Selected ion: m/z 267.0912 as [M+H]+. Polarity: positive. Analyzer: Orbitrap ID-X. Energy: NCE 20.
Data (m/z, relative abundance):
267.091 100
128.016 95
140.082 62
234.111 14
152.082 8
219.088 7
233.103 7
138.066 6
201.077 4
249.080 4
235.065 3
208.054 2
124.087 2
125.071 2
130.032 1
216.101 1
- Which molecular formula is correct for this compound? C11H14N4O2S
- Elucidated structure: COc1cc(CN(C)c2nccc(CO)n2)sn1
